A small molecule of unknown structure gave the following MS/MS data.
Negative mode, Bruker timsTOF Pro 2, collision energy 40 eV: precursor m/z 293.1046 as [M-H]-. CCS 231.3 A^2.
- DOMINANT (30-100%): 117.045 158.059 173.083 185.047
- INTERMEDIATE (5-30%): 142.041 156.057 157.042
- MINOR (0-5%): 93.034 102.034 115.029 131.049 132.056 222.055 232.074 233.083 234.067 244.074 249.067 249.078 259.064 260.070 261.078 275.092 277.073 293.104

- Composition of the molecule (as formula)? C16H14N4O2
- What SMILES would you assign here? COc1ccccc1C(=O)Nc1ccccc1-c1nnc[nH]1
